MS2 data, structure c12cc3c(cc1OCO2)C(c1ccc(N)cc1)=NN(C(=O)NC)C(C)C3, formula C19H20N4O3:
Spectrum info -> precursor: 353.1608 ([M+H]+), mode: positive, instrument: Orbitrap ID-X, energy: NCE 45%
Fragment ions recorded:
130.0653:3[C9H8N+] 131.0492:5[C9H7O+] 158.0603:2[C10H8NO+] 160.0395:7[C9H6NO2+] 161.0599:20[C10H9O2+] 188.0709:32[C11H10NO2+] 253.0970:2[C15H13N2O2+] 265.0855:2 279.1133:3[C17H15N2O2+] 281.0803:6 293.0800:100 296.1399:9[C17H18N3O2+] 322.1189:32[C18H16N3O3+]
